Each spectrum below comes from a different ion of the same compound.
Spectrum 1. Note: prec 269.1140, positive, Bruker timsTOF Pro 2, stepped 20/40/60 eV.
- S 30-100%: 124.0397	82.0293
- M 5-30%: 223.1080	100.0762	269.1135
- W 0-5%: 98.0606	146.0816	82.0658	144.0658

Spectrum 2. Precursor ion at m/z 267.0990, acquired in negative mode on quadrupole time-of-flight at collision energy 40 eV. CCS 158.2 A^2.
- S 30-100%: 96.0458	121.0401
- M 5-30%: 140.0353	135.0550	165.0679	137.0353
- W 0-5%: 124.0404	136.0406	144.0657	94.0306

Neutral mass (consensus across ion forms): 268.1067 from 269.1140 as [M+H]+, 268.1063 from 267.0990 as [M-H]-
Formula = C12H16N2O5
Fragments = from the [M+H]+ precursor, 223.1080 C11H15N2O3+; 124.0397 C6H6NO2+; 100.0762 C5H10NO+; 82.0293 C4H4NO+
Smiles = Cc1noc(C)c1C(=O)N1CCOC(C)(C(=O)O)C1
Name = 4-(3,5-dimethyl-1,2-oxazole-4-carbonyl)-2-methylmorpholine-2-carboxylic acid
